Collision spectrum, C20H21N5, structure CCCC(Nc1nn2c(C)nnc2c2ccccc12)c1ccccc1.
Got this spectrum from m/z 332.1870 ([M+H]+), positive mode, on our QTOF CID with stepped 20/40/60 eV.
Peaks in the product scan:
mz,intensity
332.189,100
200.094,64
91.055,35
131.061,11
104.050,8
130.053,6
103.042,6
171.079,3
199.086,2
77.039,2
129.045,2
185.082,2
Collision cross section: 183.8
